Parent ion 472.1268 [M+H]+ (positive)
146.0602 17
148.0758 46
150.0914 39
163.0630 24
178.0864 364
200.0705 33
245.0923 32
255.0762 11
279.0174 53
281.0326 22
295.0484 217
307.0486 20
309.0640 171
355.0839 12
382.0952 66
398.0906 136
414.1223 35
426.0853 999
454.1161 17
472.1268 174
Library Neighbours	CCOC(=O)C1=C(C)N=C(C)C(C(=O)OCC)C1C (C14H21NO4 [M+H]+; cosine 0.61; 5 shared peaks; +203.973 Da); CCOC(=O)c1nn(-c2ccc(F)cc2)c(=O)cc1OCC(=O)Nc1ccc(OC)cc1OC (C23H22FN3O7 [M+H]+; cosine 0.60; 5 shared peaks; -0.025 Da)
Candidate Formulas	C15H23ClF5N3O6 (-0.1 ppm), C23H22ClN3O6 (-0.4 ppm), C23H23FN3O3PS (+2.9 ppm); 168 CHNOPSFCl formulas within 5 ppm
Formula	C23H22ClN3O6
Neutral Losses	C2H6O (ethanol) to 426.0853
Smiles	CCOC(=O)c1nn(-c2ccccc2Cl)c(=O)cc1OCC(=O)Nc1cc(C)ccc1OC
Instrument	Orbitrap ID-X
Collision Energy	NCE 20
